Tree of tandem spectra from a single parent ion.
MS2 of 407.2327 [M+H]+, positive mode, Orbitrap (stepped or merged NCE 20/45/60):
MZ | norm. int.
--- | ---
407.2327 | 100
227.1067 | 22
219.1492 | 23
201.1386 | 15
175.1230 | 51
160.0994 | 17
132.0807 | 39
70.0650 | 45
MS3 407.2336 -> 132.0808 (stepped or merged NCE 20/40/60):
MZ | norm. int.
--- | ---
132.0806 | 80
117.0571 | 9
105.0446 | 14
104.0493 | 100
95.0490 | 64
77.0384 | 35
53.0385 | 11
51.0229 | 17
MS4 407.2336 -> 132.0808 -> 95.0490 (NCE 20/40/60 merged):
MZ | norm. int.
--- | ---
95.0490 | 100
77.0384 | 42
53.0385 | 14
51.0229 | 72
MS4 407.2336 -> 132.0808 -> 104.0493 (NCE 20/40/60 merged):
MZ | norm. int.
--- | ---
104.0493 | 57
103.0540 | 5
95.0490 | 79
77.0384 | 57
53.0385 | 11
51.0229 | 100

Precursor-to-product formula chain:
C25H31N2O3+ -(C16H21NO3)-> C9H10N+ -(C2H4)-> C7H6N+
Q: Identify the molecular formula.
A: C25H30N2O3
Q: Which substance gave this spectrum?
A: 1-(4-phenyl-1-piperazinyl)-3-(6,7,8,9-tetrahydrodibenzo[b,d]furan-2-yloxy)-2-propanol
Q: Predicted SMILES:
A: OC(COc1ccc2oc3c(c2c1)CCCC3)CN1CCN(c2ccccc2)CC1
